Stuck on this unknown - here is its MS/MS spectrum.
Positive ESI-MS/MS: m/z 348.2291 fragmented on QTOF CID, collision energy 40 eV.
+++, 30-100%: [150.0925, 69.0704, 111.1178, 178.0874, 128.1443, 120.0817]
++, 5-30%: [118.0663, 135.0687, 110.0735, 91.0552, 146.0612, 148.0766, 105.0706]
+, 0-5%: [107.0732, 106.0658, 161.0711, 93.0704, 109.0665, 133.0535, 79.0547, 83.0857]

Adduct [M+H]+ -> M = 348.2291 - 1.0073 = 347.2218 Da
Exam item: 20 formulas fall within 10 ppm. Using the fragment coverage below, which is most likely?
C19H29N3O3 +2.7 ppm, 99%
C13H30N7O2P +5.7 ppm, 80%
C12H26FN9O2 +7.1 ppm, 81%
C14H27F2N7O -7.8 ppm, 80%
C24H29NO -8.9 ppm, 87%
Flag: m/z 178.0874 has no C24H29NO-derived formula; C19H29N3O3 gives C10H12NO2+.
Top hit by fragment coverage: C19H29N3O3 [+2.7 ppm, RDBE 7]
Assigned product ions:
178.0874 C10H12NO2+, loss of C9H18N2O
150.0925 C9H12NO+, loss of C10H18N2O2
128.1443 C8H18N+, loss of C11H12N2O3
120.0817 C8H10N+, loss of C11H20N2O3
118.0663 C8H8N+, loss of C11H22N2O3
111.1178 C8H15+, loss of C11H15N3O3
69.0704 C5H9+, loss of C14H21N3O3
Assign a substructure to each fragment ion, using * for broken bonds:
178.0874 *Cc1cccc(NC(=O)COC)c1
150.0925 *CC(=O)Nc1cccc(C*)c1
128.1443 *NCC1CCC(C)CC1
111.1178 *CC1CCC(C)CC1
Conclusion: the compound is COCC(=O)Nc1cccc(CNC(=O)NCC2CCC(C)CC2)c1, formula C19H29N3O3.
